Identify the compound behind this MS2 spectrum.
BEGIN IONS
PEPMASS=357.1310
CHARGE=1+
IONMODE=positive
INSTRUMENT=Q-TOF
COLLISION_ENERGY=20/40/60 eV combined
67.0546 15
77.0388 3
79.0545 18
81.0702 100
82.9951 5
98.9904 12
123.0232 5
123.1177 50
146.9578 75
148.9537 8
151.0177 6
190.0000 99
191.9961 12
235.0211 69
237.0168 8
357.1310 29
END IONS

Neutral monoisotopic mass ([M+H]+): 357.1310 - 1.0073 = 356.1237 Da
Of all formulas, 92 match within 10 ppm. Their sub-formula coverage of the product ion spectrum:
C13H25FN2O4S2 -0.7 ppm, 83%
C9H22ClN8O3P -1.1 ppm, 80%
C14H24ClF2N2O2P +1.5 ppm, 91%
C16H24N2O3S2 +2.5 ppm, 100%
C12H23F2N4O2PS -2.9 ppm, 93%
The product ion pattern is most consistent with C16H24N2O3S2 (mass error +2.5 ppm, RDBE 6).
Top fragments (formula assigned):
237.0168 C10H9N2OS2+, loss of C6H16O2
190.0000 C6H8NO2S2+, loss of C10H17NO
146.9578 C4H3O2S2+, loss of C12H22N2O
123.1177 C9H15+, loss of C7H10N2O3S2
81.0702 C6H9+, loss of C10H16N2O3S2
79.0545 C6H7+, loss of C10H18N2O3S2
67.0546 C5H7+, loss of C11H18N2O3S2
Candidate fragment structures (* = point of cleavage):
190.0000 *CN(C)S(=O)(=O)c1cccs1
146.9578 *S(=O)(=O)c1cccs1
123.1177 *C(C)C1CC2CCC1C2
81.0702 *CC1CCC(*)C1
In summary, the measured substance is CC(NC(=O)CN(C)S(=O)(=O)c1cccs1)C1CC2CCC1C2, of composition C16H24N2O3S2.
